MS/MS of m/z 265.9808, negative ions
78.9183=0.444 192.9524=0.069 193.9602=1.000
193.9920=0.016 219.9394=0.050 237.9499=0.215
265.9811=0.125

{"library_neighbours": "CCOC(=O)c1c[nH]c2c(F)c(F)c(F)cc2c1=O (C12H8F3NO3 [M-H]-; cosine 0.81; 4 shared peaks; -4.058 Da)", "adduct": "[M-H]-", "neutral_mass": "266.9895", "formula": "C11H10BrNO2", "precursor_ion": "C11H9BrNO2-", "fragments": "237.9499 C9H5BrNO2-; 193.9602 C8H5BrN-; 78.9183 Br-", "diagnostic_ions": "78.9183 = bromide", "np_class": "Alkaloids > Tryptophan alkaloids > Simple indole alkaloids", "name": "ethyl 6-bromo-1H-indole-3-carboxylate", "smiles": "CCOC(=O)c1c[nH]c2cc(Br)ccc12", "reported_from": "Iotrochota purpurea", "instrument": "Orbitrap ID-X", "collision_energy": "45% (normalized)"}
